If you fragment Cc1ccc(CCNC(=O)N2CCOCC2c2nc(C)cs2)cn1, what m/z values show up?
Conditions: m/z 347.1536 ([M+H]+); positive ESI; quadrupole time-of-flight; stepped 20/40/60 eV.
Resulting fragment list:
73.011: 0.04 / 86.060: 0.26 "C4H8NO+" / 100.022: 1.00 "C4H6NS+" / 102.018: 0.05 / 107.074: 0.08 "C7H9N+" / 120.082: 0.07 "C8H10N+" / 142.033: 0.08 "C6H8NOS+" / 163.087: 0.38 "C9H11N2O+" / 185.075: 0.62 "C8H13N2OS+" / 187.073: 0.04 / 211.054: 0.04 / 347.154: 0.18 "C17H23N4O2S+"
CCS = 172.5
